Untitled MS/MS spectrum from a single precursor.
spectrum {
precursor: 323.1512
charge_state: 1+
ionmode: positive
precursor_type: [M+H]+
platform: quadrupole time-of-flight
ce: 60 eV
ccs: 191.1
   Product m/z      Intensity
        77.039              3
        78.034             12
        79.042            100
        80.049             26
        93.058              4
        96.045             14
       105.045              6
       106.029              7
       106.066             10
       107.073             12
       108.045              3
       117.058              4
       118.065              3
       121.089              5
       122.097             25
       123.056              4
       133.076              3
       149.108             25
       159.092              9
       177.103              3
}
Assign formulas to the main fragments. 159.092 C10H11N2+; 149.108 C9H13N2+; 106.029 C6H4NO+; 105.045 C6H5N2+; 96.045 C5H6NO+; 80.049 C5H6N+; 79.042 C5H5N+; 78.034 C5H4N+. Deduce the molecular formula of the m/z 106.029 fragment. C6H4NO+. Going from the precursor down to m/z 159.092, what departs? C8H8N2O2. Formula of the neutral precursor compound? C18H18N4O2. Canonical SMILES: CC(C)C(NC(=O)c1ccncc1)c1nc(-c2ccccc2)no1.
